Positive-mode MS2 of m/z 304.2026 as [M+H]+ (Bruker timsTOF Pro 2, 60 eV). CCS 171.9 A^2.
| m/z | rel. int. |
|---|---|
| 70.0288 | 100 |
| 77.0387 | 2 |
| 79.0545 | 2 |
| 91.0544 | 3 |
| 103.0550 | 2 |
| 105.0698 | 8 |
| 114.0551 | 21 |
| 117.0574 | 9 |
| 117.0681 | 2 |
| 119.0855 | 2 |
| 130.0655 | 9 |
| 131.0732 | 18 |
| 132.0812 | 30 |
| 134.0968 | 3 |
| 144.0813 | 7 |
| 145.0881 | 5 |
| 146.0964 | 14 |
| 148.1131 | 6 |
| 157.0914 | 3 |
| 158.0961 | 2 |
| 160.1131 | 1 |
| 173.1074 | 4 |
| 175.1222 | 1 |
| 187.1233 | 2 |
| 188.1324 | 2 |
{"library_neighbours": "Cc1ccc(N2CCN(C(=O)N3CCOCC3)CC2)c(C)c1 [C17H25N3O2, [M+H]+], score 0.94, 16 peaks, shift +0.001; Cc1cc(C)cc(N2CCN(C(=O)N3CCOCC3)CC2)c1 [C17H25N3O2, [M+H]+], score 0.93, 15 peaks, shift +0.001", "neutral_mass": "303.1947", "formula": "C17H25N3O2", "fragments": "146.0964 C10H12N+; 132.0812 C9H10N+; 131.0732 C9H9N+; 114.0551 C5H8NO2+; 70.0288 C3H4NO+", "name": "4-[4-(2,3-dimethylphenyl)piperazine-1-carbonyl]morpholine", "smiles": "Cc1cccc(N2CCN(C(=O)N3CCOCC3)CC2)c1C"}
